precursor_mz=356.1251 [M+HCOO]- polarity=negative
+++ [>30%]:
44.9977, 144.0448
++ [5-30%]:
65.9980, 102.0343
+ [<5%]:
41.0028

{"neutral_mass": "311.1270", "formula": "C17H17N3O3", "fragments": "144.0448 C9H6NO-, 65.9980 C3NO-", "groups": "amide; benzene ring", "smiles": "Cc1noc(C)c1CC(=O)NCc1cc(-c2ccccc2)on1", "instrument": "Orbitrap ID-X", "collision_energy": "NCE 60"}
